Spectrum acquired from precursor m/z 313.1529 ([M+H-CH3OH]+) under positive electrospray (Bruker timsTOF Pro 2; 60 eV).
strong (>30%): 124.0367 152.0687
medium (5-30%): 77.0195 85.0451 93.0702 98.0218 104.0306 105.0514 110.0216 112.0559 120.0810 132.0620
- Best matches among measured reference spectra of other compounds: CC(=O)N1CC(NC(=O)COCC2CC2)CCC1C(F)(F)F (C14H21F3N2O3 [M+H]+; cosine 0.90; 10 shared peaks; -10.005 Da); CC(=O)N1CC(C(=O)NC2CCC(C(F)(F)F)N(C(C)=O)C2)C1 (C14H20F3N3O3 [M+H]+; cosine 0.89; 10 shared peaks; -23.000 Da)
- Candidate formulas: C17H23F3N2O2 (+2.0 ppm), C13H25N6O3P (-2.1 ppm), C13H30Cl2N4O2 (-8.0 ppm); 51 CHNOPSFCl formulas within 10 ppm
- Best-fit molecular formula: C17H23F3N2O2
- Formula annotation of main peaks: 152.0687 C6H9F3N+, 132.0620 C6H8F2N+, 124.0367 C4H5F3N+
- Which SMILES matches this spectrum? C1C(NCc2ccc(COC)cc2)CCC(C(F)(F)F)N1C(C)=O
